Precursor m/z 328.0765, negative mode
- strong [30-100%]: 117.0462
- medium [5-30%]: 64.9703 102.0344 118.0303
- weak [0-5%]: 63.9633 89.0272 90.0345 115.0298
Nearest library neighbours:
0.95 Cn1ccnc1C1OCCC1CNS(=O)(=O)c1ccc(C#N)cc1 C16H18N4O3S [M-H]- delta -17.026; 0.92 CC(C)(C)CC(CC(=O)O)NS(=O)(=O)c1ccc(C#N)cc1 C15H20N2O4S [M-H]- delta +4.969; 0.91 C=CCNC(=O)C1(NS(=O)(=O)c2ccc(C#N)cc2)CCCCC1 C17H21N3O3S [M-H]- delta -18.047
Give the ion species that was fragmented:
[M-H]-
Q: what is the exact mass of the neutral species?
329.0834
Which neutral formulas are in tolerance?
C16H15N3O3S (+1.1 ppm), C13H16FN3O4S (-2.4 ppm), C14H14F3N3OS (+8.5 ppm); 70 CHNOPSFCl formulas within 10 ppm
Proposed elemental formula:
C16H15N3O3S
Please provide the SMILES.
CNC(=O)c1cccc(CNS(=O)(=O)c2ccc(C#N)cc2)c1
Common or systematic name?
3-[(4-cyanobenzenesulfonamido)methyl]-N-methylbenzamide
MS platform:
Bruker timsTOF Pro 2
CE:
60 eV
CCS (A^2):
176.7
